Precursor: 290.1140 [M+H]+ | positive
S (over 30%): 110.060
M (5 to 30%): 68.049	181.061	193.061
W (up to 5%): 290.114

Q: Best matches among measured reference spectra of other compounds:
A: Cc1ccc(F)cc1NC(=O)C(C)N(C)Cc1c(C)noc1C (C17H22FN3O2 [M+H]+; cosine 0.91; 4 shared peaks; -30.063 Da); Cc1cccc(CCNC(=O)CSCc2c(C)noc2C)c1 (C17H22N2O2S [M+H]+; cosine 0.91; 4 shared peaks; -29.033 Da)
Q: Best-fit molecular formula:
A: C14H15N3O4
Q: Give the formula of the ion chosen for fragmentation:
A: C14H16N3O4+
Q: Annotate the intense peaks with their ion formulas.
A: 193.061 C9H9N2O3+; 110.060 C6H8NO+; 68.049 C4H6N+
Q: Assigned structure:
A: Cc1nc(C(=O)NCc2c(C)noc2C)ccc1C(=O)O
Q: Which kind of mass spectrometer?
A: Orbitrap ID-X
Q: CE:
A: NCE 15
